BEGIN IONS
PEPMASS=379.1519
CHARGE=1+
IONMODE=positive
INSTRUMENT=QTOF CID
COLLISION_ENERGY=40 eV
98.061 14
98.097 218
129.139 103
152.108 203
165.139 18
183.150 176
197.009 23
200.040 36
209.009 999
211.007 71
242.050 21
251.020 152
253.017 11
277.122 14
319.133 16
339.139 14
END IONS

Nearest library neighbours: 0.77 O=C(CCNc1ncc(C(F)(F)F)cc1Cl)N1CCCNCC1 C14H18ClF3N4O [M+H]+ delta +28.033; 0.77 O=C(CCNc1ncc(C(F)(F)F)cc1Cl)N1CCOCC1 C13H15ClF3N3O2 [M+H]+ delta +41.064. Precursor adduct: [M+H]+. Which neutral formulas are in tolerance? C11H20ClFN10O2 (+0.8 ppm), C16H22ClF3N4O (+3.2 ppm), C27H19FO (+7.0 ppm); 122 CHNOPSFCl formulas within 10 ppm. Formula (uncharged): C16H22ClF3N4O. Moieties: amide; secondary amine; pyridine; piperidine; trifluoromethyl; aryl chloride. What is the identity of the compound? 3-{[3-chloro-5-(trifluoromethyl)pyridin-2-yl]amino}-1-{3-[(methylamino)methyl]piperidin-1-yl}propan-1-one. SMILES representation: CNCC1CCCN(C(=O)CCNc2ncc(C(F)(F)F)cc2Cl)C1.
